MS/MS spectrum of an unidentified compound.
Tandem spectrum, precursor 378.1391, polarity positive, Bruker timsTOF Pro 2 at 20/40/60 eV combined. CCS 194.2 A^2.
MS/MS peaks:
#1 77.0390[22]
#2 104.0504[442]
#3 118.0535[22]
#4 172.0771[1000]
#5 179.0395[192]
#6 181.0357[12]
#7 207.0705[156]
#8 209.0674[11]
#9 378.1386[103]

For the [M+H]+ case the neutral comes to 378.1391 - 1.0073 = 377.1318 Da.
Accurate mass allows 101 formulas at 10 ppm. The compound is C20H19N5OS (+2.1 ppm, 14 rings plus double bonds).
Annotated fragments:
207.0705 C9H11N4S+, loss of C11H9NO
179.0395 C7H7N4S+, loss of C13H13NO
172.0771 C11H10NO+, loss of C9H10N4S
Annotation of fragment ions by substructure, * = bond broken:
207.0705 *Sc1nnc(-c2ccncc2)n1CC
179.0395 *Sc1nnc(-c2ccncc2)n1*
172.0771 *Cc1nc(-c2ccccc2)oc1C
Structure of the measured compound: 4-(4-ethyl-5-{[(5-methyl-2-phenyl-1,3-oxazol-4-yl)methyl]sulfanyl}-4H-1,2,4-triazol-3-yl)pyridine, C20H19N5OS, CCn1c(SCc2nc(-c3ccccc3)oc2C)nnc1-c1ccncc1.
